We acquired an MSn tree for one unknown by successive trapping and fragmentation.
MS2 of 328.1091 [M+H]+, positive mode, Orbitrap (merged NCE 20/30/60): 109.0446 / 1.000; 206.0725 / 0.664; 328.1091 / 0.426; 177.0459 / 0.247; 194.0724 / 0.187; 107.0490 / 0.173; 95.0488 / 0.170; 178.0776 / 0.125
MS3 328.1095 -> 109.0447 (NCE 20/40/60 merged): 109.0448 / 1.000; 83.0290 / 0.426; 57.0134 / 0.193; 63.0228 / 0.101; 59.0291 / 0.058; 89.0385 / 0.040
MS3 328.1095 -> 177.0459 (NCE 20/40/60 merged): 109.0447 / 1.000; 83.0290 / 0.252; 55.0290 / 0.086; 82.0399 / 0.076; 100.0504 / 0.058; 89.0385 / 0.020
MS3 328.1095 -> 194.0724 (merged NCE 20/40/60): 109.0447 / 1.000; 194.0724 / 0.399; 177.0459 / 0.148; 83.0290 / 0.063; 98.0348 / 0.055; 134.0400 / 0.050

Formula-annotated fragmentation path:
C17H15FN3O3+ -(C10H9N3O3)-> C7H6F+
C17H15FN3O3+ -(C8H9NO2)-> C9H6FN2O+
C17H15FN3O3+ -(C8H6O2)-> C9H9FN3O+
FORMULA	C17H14FN3O3
SMILES	O=C(COc1ccccc1)Nc1nnc(Cc2ccc(F)cc2)o1
